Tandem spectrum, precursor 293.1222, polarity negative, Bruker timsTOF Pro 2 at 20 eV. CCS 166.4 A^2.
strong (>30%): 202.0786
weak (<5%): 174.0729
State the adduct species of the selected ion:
[M-H]-
What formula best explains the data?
C14H16F2N4O
Write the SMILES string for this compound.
C(C)NC(=O)Nc1c(C)cnn1Cc1cc(F)ccc1F
What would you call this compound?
1-{1-[(2,5-difluorophenyl)methyl]-4-methyl-1H-pyrazol-5-yl}-3-ethylurea
